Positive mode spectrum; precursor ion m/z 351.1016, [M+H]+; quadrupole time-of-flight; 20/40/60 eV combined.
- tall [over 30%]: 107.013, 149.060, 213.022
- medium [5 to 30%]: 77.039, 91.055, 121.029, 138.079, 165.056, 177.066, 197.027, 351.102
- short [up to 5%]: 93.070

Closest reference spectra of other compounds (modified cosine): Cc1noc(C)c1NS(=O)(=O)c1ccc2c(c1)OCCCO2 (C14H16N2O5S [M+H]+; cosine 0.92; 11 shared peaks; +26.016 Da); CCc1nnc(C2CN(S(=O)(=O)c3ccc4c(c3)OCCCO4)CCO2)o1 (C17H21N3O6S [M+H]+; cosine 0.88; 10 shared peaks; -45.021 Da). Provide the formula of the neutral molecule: C16H18N2O5S. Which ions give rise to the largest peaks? 213.022 C9H9O4S+; 197.027 C9H9O3S+; 149.060 C9H9O2+; 138.079 C7H10N2O+; 107.013 C6H3O2+. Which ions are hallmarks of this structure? 77.039 = phenyl. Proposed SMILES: Cc1noc(C2CC2)c1NS(=O)(=O)c1ccc2c(c1)OCCCO2.
